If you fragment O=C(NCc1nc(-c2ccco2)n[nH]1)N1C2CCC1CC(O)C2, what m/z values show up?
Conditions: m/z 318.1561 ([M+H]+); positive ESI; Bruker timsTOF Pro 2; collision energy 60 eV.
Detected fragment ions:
# mass,I(rel),label
65.0385,3,C5H5+
67.0541,6,C5H7+
68.0496,3,C4H6N+
77.0386,100,C6H5+
80.0493,3,C5H6N+
82.0654,8,C5H8N+
84.0810,11,C5H10N+
91.0543,90,C7H7+
93.0700,58,C7H9+
94.0290,39,C5H4NO+
110.0598,2,C6H8NO+
112.0762,3,C6H10NO+
128.1072,13,C7H14NO+
148.0510,16,C7H6N3O+
CCS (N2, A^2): 176.3
